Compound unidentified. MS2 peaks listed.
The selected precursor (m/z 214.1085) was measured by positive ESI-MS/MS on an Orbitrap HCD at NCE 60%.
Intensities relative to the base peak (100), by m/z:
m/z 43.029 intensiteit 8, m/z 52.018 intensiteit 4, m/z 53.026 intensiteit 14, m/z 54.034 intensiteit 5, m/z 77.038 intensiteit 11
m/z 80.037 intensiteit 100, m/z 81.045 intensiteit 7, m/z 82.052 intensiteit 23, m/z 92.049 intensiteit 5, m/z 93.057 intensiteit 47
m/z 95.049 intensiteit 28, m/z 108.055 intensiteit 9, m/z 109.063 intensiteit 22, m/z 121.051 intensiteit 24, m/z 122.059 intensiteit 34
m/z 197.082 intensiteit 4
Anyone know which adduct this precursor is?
[M+H]+
Uncharged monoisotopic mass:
213.1014
Which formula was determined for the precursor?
C11H12N5+
Major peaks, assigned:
122.059 C5H6N4+; 121.051 C5H5N4+; 109.063 C5H7N3+; 108.055 C5H6N3+; 77.038 C6H5+
Anyone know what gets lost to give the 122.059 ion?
C6H6N
Telltale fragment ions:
77.038 = phenyl
Identify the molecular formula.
C11H11N5
Degrees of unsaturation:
9
Predicted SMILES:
Nc1ccc(N=Nc2ccccc2)c(N)n1
What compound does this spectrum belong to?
phenazopyridine
